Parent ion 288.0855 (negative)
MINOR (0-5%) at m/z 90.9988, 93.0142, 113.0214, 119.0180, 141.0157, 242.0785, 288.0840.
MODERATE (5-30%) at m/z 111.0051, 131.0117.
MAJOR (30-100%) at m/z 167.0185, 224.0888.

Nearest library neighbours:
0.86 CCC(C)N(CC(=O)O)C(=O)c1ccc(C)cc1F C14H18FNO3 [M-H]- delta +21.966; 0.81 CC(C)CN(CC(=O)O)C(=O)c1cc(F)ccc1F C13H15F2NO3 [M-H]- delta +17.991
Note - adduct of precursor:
[M-H]-
What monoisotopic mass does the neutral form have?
289.0926
Candidate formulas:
C13H14F3NO3 (+0.7 ppm), C8H15ClF3N5O (+3.6 ppm), C6H11F4N7O2 (+6.0 ppm); 37 CHNOPSFCl formulas within 10 ppm
What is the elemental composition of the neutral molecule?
C13H14F3NO3
Functional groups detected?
carboxylic acid, amide, benzene ring, aryl fluoride
Write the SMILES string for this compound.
CCC(C)N(CC(=O)O)C(=O)c1ccc(F)c(F)c1F
Which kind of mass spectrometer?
Bruker timsTOF Pro 2
Which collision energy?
stepped 20/40/60 eV
Collision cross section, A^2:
160.2
